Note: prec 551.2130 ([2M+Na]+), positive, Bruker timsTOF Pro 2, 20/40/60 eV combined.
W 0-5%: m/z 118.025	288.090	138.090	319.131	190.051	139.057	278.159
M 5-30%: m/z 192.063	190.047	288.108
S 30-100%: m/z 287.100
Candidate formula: C13H16N2O4
Compound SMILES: O=C(CCn1ccccc1=O)N1CCCC1C(=O)O
So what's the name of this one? 1-[3-(2-oxo-1,2-dihydropyridin-1-yl)propanoyl]pyrrolidine-2-carboxylic acid
